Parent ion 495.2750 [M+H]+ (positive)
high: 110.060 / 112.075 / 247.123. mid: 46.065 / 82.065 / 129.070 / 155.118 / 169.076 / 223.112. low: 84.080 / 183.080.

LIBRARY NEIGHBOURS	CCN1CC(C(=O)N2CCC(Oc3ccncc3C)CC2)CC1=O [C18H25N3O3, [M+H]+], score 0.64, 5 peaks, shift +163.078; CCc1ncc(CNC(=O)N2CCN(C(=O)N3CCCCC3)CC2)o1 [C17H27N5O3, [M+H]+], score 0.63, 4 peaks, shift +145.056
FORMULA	C31H34N4O2
FRAGMENTS	247.123 C17H15N2+; 112.075 C6H10NO+; 110.060 C6H8NO+
SMILES	CCC(=C(c1ccc(OCCNCC=CC(=O)N(C)C)cc1)c1ccc2[nH]ncc2c1)c1ccccc1
INSTRUMENT	Orbitrap ID-X
COLLISION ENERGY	NCE 30%
